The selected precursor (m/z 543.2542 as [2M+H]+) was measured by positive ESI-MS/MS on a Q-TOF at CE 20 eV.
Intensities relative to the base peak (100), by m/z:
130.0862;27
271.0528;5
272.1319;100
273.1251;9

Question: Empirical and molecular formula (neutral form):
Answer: C13H21NO3S
Question: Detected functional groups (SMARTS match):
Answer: carboxylic acid; amide; thioether; piperidine
Question: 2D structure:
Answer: O=C(O)C1CCCCN1C(=O)CC1CCSCC1
Question: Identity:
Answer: (2R)-1-[2-(thian-4-yl)acetyl]piperidine-2-carboxylic acid
